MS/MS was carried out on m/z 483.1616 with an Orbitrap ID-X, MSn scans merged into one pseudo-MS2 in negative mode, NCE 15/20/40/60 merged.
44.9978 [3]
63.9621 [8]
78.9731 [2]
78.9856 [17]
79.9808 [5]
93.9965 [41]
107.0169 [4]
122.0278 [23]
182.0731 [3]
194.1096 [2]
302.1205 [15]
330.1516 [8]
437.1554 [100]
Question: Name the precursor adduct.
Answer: [M+HCOO]-
Question: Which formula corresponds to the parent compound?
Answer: C21H30N2O4S2
Question: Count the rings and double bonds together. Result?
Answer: 8
Question: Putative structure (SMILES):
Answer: N(CC(C)c1ccc(-c2ccc(CCNS(C)(=O)=O)cc2)cc1)S(=O)(=O)C(C)C
Question: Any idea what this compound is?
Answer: Mibampator
